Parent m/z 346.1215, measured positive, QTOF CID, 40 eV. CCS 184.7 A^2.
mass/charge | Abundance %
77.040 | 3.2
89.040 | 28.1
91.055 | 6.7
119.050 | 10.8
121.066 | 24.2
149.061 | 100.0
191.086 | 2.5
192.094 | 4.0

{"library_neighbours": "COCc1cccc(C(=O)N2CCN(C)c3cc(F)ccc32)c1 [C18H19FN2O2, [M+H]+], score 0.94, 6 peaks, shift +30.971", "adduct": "[M+H]+", "formula": "C19H20ClNO3", "precursor_ion": "C19H21ClNO3+", "fragments": "149.061 C9H9O2+, 121.066 C8H9O+, 119.050 C8H7O+, 91.055 C7H7+, 89.040 C7H5+, 77.040 C6H5+", "groups": "amide; methoxy; benzene ring; morpholine; aryl chloride", "smiles": "COCc1cccc(C(=O)N2CCOC(c3cccc(Cl)c3)C2)c1"}
